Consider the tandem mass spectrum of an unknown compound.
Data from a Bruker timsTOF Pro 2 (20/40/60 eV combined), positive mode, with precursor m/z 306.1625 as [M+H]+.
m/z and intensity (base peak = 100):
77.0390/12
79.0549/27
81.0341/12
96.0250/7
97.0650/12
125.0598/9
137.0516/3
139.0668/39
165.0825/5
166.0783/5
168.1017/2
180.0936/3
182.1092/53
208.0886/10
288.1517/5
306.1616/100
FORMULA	C16H20FN3O2
SMILES	O=C(C1CC2CCC1O2)N1CCN(c2ccc(F)cn2)CC1
